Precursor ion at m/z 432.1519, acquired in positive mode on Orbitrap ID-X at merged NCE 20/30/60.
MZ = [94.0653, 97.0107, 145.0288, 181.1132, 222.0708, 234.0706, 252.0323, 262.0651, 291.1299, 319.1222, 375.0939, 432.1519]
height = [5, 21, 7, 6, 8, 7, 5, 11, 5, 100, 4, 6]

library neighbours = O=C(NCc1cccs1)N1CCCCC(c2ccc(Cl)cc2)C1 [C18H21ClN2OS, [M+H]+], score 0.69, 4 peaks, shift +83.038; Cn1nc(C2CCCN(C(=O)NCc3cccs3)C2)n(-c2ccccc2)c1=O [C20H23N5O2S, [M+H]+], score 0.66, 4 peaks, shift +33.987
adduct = [M+H]+
neutral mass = 431.1450
formula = C20H25N5O2S2
smiles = O=C(CSc1ccc(N2CCCC(C(=O)NC3CC3)C2)nn1)NCc1cccs1
name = N-CYCLOPROPYL-1-{6-[({[(THIOPHEN-2-YL)METHYL]CARBAMOYL}METHYL)SULFANYL]PYRIDAZIN-3-YL}PIPERIDINE-3-CARBOXAMIDE
